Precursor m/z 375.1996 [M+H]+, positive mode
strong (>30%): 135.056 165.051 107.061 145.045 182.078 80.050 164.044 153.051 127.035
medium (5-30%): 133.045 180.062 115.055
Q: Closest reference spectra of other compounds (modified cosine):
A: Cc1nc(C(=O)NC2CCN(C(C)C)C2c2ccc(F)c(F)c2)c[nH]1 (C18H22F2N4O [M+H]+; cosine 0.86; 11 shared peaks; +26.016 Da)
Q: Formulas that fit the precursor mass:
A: C14H32ClFN4O2S (+1.3 ppm), C20H24F2N4O (+1.4 ppm), C17H25F3N4O2 (-1.7 ppm), C10H28ClFN10S (+8.4 ppm), C18H26N6OS (+9.2 ppm); 64 CHNOPSFCl formulas within 10 ppm
Q: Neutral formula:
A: C20H24F2N4O
Q: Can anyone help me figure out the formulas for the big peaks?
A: 165.051 C10H7F2+, 135.056 C7H7N2O+, 107.061 C6H7N2+
Q: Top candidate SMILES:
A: Cc1ncc(C(=O)NC2CCN(C(C)C)C2c2ccc(F)c(F)c2)c(C)n1
Q: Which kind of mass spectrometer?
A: Bruker timsTOF Pro 2
Q: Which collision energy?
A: 60 eV
Q: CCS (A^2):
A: 195.1
